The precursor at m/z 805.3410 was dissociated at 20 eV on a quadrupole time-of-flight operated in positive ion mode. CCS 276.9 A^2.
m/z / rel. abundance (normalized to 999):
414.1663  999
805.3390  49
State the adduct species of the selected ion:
[2M+Na]+
Based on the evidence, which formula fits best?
C20H21N7O2
